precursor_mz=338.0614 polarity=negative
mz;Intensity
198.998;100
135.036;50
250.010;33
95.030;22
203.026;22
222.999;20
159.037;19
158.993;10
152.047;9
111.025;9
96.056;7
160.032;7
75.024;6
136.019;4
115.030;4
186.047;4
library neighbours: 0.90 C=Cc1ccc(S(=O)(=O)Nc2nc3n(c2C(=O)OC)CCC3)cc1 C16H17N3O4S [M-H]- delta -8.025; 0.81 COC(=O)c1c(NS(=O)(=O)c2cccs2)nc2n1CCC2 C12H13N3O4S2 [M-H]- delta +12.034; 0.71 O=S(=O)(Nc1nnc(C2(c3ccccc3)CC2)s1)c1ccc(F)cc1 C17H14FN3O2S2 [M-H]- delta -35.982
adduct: [M-H]-
neutral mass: 339.0689
candidate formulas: C14H14FN3O4S (-0.7 ppm), C17H10F5NO (+1.2 ppm), C12H19FNO5PS (-5.6 ppm), C10H14FN3O9 (-8.1 ppm), C15H12F3N3OS (+9.9 ppm); 94 CHNOPSFCl formulas within 10 ppm
formula: C14H14FN3O4S
groups: ester; methoxy; sulfonamide; benzene ring; imidazole; aryl fluoride
smiles: c1(S(=O)(=O)Nc2nc3n(c2C(=O)OC)CCC3)cccc(F)c1
instrument: Bruker timsTOF Pro 2
collision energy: 60 eV
ccs: 177.7
